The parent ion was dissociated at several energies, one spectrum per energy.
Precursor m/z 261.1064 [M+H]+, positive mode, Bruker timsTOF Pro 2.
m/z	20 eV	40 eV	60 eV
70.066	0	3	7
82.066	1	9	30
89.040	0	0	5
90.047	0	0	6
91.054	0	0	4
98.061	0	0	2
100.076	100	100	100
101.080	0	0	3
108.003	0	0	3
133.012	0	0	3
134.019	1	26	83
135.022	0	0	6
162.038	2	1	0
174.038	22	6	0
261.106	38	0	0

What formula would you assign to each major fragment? 174.038 C10H8NS+; 100.076 C5H10NO+; 82.066 C5H8N+. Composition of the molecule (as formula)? C14H16N2OS. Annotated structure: OC1CCN(Cc2nc(-c3ccccc3)cs2)C1. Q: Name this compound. (3S)-1-[(4-phenyl-1,3-thiazol-2-yl)methyl]pyrrolidin-3-ol.
